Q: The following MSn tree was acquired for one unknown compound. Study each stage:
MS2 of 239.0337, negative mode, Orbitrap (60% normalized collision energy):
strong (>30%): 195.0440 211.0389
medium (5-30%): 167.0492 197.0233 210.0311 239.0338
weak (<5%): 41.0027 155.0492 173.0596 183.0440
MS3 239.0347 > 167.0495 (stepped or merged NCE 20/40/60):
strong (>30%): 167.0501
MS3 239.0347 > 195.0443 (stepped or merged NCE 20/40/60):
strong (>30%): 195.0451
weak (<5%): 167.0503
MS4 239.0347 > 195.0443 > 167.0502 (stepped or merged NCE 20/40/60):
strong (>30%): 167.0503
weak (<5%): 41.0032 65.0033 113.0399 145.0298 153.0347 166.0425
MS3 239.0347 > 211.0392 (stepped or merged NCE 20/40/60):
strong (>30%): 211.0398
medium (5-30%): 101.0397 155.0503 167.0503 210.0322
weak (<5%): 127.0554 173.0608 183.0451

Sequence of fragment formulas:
C14H7O4- -(C2O3)-> C12H7O-
C14H7O4- -(CO2)-> C13H7O2- -(CO)-> C12H7O-
C14H7O4- -(CO)-> C13H7O3-
ADDUCT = [M-H]-
FORMULA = C14H8O4
CLASS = Anthracenes
NP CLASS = Polyketides / Polycyclic aromatic polyketides / Anthraquinones and anthrones
SMILES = O=C1c2ccccc2C(=O)c2c(O)cc(O)cc21
NAME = Xanthopurpurin
REPORTED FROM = Rubia tinctorum, Rubia yunnanensis, Rubia wallichiana, Rubia cordifolia and others
